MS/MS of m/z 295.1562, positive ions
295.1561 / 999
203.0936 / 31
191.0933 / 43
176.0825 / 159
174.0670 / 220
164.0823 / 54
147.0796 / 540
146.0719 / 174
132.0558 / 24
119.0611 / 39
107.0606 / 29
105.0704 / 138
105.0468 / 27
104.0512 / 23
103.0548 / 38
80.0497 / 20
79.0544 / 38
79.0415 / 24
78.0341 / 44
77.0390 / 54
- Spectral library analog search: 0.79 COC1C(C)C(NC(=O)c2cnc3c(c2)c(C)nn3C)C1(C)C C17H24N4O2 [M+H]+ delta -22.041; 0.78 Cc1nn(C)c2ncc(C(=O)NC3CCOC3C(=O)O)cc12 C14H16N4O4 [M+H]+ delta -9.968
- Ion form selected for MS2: [M+H]+
- Formulas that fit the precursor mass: C15H23N2O2P (-2.7 ppm), C17H18N4O (+2.9 ppm), C12H24FN2O3P (-6.6 ppm), C13H24ClFN2O2 (-7.2 ppm), C10H15FN10 (+8.2 ppm); 21 CHNOPSFCl formulas within 10 ppm
- Composition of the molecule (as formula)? C17H18N4O
- Substructure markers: 77.0390 = phenyl
- Structure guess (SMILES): Cc1nn(C)c2ncc(C(=O)NCCc3ccccc3)cc12
- Instrument: Bruker timsTOF Pro 2
- Collision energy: 20/40/60 eV combined
- Collision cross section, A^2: 173.2
